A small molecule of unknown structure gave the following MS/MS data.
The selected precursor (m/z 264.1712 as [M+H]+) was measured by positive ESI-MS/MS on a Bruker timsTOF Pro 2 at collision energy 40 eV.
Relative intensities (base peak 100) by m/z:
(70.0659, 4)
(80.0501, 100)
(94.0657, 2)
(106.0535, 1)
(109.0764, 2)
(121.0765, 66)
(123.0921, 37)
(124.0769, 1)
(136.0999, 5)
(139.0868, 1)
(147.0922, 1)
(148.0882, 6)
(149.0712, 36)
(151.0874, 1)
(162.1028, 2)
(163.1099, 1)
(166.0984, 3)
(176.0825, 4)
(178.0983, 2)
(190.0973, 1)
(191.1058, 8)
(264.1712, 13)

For [M+H]+ the neutral molecule weighs 264.1712 - 1.0073 = 263.1639.
Mass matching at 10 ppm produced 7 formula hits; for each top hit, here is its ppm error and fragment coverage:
C7H21N9S -0.5 ppm, 14%
C14H21N3O2 +2.1 ppm, 62%
C9H22ClN7 +5.3 ppm, 6%
C7H18FN9O +7.9 ppm, 37%
In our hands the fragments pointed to C14H21N3O2: +2.1 ppm, RDBE 6.
Fragment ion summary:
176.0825 C9H10N3O+, loss of C5H12O
149.0712 C8H9N2O+, loss of C6H13NO
148.0882 C8H10N3+, loss of C6H12O2
123.0921 C7H11N2+, loss of C7H11NO2
121.0765 C7H9N2+, loss of C7H13NO2
80.0501 C5H6N+, loss of C9H16N2O2
70.0659 C4H8N+, loss of C10H14N2O2
These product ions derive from Cc1nc(C)c(C(=O)NC2COCC2(C)C)nc1C, molecular formula C14H21N3O2.
